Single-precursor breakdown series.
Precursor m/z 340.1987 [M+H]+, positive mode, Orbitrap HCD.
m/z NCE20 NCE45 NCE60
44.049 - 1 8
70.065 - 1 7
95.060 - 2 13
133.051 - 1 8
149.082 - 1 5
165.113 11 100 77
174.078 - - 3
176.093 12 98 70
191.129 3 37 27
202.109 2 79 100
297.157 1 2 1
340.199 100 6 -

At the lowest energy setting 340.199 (C16H22N9+) is the base peak; at the highest, 202.109 (C10H12N5+) is.
Q: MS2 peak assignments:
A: 202.109 C10H12N5+; 191.129 C10H15N4+; 176.093 C8H10N5+; 165.113 C8H13N4+
Q: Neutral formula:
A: C16H21N9
Q: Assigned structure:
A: c12ncnc(N3CCN(c4cc(N(C)C)ncn4)CC3)c1cnn2C
